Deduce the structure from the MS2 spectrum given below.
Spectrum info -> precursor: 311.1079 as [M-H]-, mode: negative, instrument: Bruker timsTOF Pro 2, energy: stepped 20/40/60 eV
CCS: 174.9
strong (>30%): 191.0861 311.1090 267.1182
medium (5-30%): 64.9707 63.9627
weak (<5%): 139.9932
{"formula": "C14H20N2O4S", "groups": "carboxylic acid, tertiary amine, sulfonamide, benzene ring, piperidine", "smiles": "CN1CCC(N(C)S(=O)(=O)c2cccc(C(=O)O)c2)CC1", "name": "3-[methyl(1-methylpiperidin-4-yl)sulfamoyl]benzoic acid"}
